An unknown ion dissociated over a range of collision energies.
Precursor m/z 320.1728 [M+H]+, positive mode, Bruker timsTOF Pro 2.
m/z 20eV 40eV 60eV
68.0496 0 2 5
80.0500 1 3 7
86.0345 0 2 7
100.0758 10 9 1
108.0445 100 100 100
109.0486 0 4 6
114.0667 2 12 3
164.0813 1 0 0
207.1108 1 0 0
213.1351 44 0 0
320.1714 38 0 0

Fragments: 213.1351 C9H17N4O2+; 114.0667 C4H8N3O+; 108.0445 C6H6NO+; 100.0758 C5H10NO+
Formula: C15H21N5O3
Smiles: C1C(OC)CC(c2n[nH]c(=O)n2CC)N1C(=O)c1cc[nH]c1C
